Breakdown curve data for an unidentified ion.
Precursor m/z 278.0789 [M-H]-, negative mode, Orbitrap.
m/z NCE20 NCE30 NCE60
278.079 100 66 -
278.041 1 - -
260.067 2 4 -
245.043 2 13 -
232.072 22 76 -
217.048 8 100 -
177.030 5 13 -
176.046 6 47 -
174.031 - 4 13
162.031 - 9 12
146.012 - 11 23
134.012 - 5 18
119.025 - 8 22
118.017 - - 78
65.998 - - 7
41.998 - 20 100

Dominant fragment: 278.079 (C12H12N3O5-) at low energy, 41.998 (CNO-) at high energy.
1. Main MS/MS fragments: 245.043 C11H7N3O4-; 232.072 C11H10N3O3-; 217.048 C10H7N3O3-; 176.046 C8H6N3O2-; 174.031 C8H4N3O2-; 162.031 C7H4N3O2-; 146.012 C7H2N2O2-; 119.025 C6H3N2O-
2. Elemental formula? C12H13N3O5
3. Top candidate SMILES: Cc1noc2ncc(C(=O)NCC(C)(O)C(=O)O)cc12
